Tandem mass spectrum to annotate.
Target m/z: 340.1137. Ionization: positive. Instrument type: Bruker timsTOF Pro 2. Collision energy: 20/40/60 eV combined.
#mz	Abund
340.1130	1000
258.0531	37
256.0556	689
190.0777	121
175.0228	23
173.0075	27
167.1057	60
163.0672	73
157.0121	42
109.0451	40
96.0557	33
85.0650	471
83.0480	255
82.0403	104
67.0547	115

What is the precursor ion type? [M+H]+. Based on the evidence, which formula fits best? C15H18FN3O3S. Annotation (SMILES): Cc1ccc(S(=O)(=O)Nc2ccnn2C2CCCOC2)c(F)c1.
